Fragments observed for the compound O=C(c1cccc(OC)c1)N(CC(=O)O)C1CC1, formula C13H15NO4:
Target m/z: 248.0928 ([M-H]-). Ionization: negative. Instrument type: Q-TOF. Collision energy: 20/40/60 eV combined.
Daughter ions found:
>30% at m/z 107.0507 [C7H7O-]	149.0610 [C9H9O2-]	160.0402 [C9H6NO2-]	204.1036 [C12H14NO2-]	248.0935 [C13H14NO4-].
5-30% at m/z 92.0264 [C6H4O-]	93.0341 [C6H5O-]	96.0454 [C5H6NO-]	119.0500 [C8H7O-]	131.0379 [C8H5NO-]	159.0326 [C9H5NO2-]	164.0718 [C9H10NO2-]	177.0922	186.0912 [C12H12NO-]	188.0718 [C11H10NO2-]	189.0796 [C11H11NO2-].
